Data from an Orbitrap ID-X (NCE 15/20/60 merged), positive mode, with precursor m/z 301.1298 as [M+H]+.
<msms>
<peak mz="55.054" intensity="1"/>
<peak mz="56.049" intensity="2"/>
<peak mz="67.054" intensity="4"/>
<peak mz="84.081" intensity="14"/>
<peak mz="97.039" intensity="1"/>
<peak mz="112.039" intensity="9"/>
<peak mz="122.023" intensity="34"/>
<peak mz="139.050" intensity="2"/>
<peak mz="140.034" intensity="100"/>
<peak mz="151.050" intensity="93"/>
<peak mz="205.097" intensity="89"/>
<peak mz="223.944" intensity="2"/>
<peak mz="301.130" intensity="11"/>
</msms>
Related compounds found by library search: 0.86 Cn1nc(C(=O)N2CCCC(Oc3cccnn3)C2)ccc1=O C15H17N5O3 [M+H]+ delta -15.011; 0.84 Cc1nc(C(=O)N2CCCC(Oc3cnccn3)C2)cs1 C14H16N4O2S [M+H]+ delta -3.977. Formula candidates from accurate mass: C14H24Cl2F2 (+0.7 ppm), C15H16N4O3 (+0.9 ppm), C11H21FO8 (+1.6 ppm), C13H18F2N4S (+1.7 ppm), C10H17ClN8O (+3.8 ppm); 17 CHNOPSFCl formulas within 5 ppm. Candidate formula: C15H16N4O3. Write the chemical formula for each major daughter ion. 205.097 C11H13N2O2+, 151.050 C7H7N2O2+, 122.023 C6H4NO2+. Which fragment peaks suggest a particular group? 84.081 = tetrahydropyridinium (piperidine type). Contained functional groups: amide, pyridine, piperidine. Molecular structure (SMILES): O=C(c1ccc[nH]c1=O)N1CCC(Oc2cnccn2)CC1.
